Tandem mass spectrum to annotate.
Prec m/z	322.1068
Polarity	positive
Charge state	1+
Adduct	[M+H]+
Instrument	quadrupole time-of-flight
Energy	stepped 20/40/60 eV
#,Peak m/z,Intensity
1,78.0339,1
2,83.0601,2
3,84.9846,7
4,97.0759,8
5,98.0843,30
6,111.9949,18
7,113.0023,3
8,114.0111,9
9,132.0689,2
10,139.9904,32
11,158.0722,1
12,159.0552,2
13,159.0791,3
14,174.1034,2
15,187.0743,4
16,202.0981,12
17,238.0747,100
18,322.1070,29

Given [M+H]+, one obtains M = 322.1068 - 1.0073 = 321.0995 Da.
Tolerance 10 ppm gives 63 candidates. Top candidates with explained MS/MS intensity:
C14H16ClN5O2 +0.8 ppm, 100%
C13H16N5O3P +1.4 ppm, 100%
C10H14F3N7S +3.7 ppm, 100%
C12H15N7O2S -4.0 ppm, 100%
Fragment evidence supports C14H16ClN5O2 and C13H16N5O3P equally; accepted formula C14H16ClN5O2 at +0.8 ppm with RDBE 9.
The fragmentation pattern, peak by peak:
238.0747 C11H13ClN3O+, loss of C3H4N2O
202.0981 C11H12N3O+, loss of C3H5ClN2O
139.9904 C6H3ClNO+, loss of C8H14N4O
111.9949 C5H3ClN+, loss of C9H14N4O2
98.0843 C5H10N2+, loss of C9H7ClN3O2
The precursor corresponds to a C14H16ClN5O2 species with structure Cc1noc(C2CN(C(=O)c3ccncc3Cl)CCN2C)n1.
